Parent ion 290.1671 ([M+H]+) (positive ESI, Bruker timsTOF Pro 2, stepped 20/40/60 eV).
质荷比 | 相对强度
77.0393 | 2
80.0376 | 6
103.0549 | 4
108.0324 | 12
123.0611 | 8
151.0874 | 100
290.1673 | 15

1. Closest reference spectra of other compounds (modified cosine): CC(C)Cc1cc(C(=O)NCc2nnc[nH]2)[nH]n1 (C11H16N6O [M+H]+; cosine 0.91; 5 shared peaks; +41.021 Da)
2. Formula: C16H20FN3O
3. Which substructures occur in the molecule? amide; benzene ring; pyrazole; aryl fluoride
4. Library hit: N-[2-(4-fluorophenyl)ethyl]-3-(2-methylpropyl)-1H-pyrazole-5-carboxamide
5. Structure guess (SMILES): CC(C)Cc1cc(C(=O)NCCc2ccc(F)cc2)[nH]n1
